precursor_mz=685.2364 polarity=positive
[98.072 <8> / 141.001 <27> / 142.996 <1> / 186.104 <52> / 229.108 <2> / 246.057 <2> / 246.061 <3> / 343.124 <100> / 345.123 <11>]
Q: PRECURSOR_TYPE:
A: [2M+H]+
Q: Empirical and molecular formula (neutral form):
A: C17H18N4O2S
Q: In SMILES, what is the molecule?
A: COc1ccsc1C(=O)NC(c1ccccc1)c1nnc(C)n1C
Q: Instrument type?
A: Bruker timsTOF Pro 2
Q: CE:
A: 20/40/60 eV combined
Q: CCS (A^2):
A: 252.5
